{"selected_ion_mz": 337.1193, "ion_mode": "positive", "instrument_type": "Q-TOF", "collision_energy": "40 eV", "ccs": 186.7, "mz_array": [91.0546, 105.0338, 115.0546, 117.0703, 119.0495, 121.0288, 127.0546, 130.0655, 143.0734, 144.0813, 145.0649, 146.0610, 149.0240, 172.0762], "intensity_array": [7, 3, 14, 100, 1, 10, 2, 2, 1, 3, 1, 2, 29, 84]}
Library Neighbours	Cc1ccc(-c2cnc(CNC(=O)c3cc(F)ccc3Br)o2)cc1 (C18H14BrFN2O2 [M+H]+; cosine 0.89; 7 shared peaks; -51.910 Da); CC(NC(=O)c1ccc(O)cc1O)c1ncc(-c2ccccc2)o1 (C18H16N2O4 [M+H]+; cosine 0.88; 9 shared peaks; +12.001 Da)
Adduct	[M+H]+
Formula	C19H16N2O4
Precursor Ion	C19H17N2O4+
Rdbe	13
Smiles	CC(NC(=O)c1cccc(C(=O)O)c1)c1ncc(-c2ccccc2)o1
Name	3-{[1-(5-phenyl-1,3-oxazol-2-yl)ethyl]carbamoyl}benzoic acid
